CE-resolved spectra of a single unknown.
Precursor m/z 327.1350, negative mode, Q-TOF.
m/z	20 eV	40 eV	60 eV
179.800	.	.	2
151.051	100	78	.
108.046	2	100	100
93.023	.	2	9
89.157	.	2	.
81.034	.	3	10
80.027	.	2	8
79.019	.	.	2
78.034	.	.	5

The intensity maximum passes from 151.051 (C7H7N2O2-) at low energy to 108.046 (C6H6NO-) at high energy.
Which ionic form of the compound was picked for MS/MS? [M-H]-. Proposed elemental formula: C18H20N2O4. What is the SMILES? CCC(CNC(=O)c1cccc(=O)n1C)(C(=O)O)c1ccccc1.
